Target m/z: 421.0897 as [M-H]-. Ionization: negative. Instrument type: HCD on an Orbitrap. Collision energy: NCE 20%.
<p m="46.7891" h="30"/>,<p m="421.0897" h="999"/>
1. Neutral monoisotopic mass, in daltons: 422.0970
2. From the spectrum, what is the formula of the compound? C19H22N2O5S2
3. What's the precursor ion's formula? C19H21N2O5S2-
